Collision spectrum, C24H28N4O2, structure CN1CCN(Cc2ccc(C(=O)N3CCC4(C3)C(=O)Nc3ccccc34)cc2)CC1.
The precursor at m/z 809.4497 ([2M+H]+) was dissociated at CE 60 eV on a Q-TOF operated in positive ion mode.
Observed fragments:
99.093=6.6% = C5H11N2+,217.134=25.6% = C13H17N2O+,277.134=11.4% = C18H17N2O+,287.118=5.0% = C19H15N2O+,305.128=45.8% = C19H17N2O2+,405.229=100.0% = C24H29N4O2+
Collision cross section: 287.6
